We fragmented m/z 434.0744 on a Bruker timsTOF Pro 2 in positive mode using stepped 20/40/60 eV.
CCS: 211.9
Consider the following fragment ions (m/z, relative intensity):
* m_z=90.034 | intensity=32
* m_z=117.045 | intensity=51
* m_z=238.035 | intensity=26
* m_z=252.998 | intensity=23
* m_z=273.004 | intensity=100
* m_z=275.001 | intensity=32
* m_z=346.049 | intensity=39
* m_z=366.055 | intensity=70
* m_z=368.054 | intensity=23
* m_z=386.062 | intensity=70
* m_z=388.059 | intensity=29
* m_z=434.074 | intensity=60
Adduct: [M+H]+
Formula: C18H11ClF3N7O
Smiles: c1cc(Cl)ccc1-n1ncc(C(=O)Nc2ccc(-n3cnnn3)cc2)c1C(F)(F)F
Name: 1-(4-chlorophenyl)-N-[4-(1H-1,2,3,4-tetrazol-1-yl)phenyl]-5-(trifluoromethyl)-1H-pyrazole-4-carboxamide
